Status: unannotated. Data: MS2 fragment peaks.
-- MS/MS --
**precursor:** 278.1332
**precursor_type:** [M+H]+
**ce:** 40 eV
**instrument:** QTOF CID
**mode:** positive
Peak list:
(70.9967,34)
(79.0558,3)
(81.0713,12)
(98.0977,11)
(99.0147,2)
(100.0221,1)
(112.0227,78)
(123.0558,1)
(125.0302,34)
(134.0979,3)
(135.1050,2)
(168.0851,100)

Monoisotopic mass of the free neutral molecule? 277.1249
Give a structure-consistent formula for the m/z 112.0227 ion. C5H6NS+
Proposed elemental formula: C14H19N3OS
Which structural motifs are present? thiazole
Output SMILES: c1cc(=O)n(Cc2csc(CCC(C)C)n2)nc1C
